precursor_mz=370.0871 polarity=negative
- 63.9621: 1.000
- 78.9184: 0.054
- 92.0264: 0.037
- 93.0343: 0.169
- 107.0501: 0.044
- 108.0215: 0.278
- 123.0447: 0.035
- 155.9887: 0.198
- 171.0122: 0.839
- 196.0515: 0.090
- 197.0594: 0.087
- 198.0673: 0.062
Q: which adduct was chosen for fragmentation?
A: [M-H]-
Q: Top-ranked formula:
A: C18H17N3O4S
Q: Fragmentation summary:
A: 171.0122 C7H7O3S-, 155.9887 C6H4O3S-, 63.9621 O2S-
Q: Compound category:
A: Benzenesulfonamides
Q: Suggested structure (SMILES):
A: COc1ccc(S(=O)(=O)Nc2cccnc2Nc2ccc(O)cc2)cc1
Q: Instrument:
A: Orbitrap ID-X
Q: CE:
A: 60% (normalized)
